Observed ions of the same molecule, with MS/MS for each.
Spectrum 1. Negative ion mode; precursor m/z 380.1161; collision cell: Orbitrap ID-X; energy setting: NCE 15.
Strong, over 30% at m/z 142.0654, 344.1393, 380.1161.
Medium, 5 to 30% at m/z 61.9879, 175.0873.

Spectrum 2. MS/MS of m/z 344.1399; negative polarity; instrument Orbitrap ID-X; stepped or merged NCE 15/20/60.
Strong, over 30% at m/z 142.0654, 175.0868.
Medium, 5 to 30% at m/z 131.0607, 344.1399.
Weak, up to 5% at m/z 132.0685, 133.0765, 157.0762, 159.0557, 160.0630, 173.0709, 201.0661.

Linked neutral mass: 345.1467 from 380.1161 as [M+Cl]-, 345.1472 from 344.1399 as [M-H]-
Formula	C21H19N3O2
Fragments	from the [M-H]- precursor, 175.0868 C10H11N2O-, 142.0654 C10H8N-, 132.0685 C8H8N2-, 131.0607 C8H7N2-
Smiles	N(C(=O)Nc1cccc2ccccc12)c1ccc2c(c1)CCN2C(C)=O
